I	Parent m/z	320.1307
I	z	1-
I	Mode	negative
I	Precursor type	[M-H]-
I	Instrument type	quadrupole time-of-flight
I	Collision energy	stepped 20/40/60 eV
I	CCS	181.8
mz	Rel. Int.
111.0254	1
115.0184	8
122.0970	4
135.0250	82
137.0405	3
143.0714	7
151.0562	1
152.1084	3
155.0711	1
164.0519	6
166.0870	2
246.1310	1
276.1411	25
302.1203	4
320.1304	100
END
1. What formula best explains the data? C17H20FNO4
2. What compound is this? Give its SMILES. O=C(O)C(CNCc1cc2cc(F)ccc2o1)C1CCOCC1
3. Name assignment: 3-{[(5-fluoro-1-benzofuran-2-yl)methyl]amino}-2-(oxan-4-yl)propanoic acid
